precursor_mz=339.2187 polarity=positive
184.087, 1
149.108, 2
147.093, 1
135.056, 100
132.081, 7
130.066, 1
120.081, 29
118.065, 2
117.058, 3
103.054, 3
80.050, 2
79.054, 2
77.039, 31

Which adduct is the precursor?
[M+H-H2O]+
Exact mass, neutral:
356.2212
Formula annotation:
C20H28N4O2
Assign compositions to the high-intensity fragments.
135.056 C7H7N2O+, 132.081 C9H10N+, 120.081 C8H10N+, 117.058 C8H7N+, 103.054 C8H7+, 77.039 C6H5+
Can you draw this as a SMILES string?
CCC(c1ccncc1)N(C)C(=O)NCc1ccc(OC(C)(C)C)nc1
Can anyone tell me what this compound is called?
3-{[6-(tert-butoxy)pyridin-3-yl]methyl}-1-methyl-1-[1-(pyridin-4-yl)propyl]urea
Which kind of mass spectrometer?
Bruker timsTOF Pro 2
Collision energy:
60 eV
CCS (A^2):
204.8
